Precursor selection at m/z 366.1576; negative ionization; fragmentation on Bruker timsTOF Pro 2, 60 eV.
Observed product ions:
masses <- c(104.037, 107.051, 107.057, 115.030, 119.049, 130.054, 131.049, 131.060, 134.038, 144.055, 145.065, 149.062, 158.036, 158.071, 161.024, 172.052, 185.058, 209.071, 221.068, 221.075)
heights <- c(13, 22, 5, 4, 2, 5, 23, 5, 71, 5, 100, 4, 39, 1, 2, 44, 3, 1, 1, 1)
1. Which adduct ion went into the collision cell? [M-H]-
2. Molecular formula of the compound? C19H21N5O3
3. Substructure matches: amide, methoxy, benzene ring
4. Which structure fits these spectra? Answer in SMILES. c1cc(OC)c(OC)cc1CCC(=O)Nc1cccc(-n2nnnc2C)c1
